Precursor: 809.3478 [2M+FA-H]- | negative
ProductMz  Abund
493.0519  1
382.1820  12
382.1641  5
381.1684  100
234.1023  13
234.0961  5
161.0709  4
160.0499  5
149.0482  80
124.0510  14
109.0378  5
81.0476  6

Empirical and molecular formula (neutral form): C19H22N6O3. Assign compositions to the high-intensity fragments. 381.1684 C19H21N6O3-, 160.0499 C8H6N3O-, 149.0482 C6H5N4O-, 124.0510 C5H6N3O-, 81.0476 C4H5N2-. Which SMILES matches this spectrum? CCc1cccc(NC(=O)N2CCOCC2c2noc(-c3cnn(C)c3)n2)c1. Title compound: N-(3-ethylphenyl)-3-[5-(1-methyl-1H-pyrazol-4-yl)-1,2,4-oxadiazol-3-yl]morpholine-4-carboxamide. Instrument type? Bruker timsTOF Pro 2. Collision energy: 60 eV. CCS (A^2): 264.0.
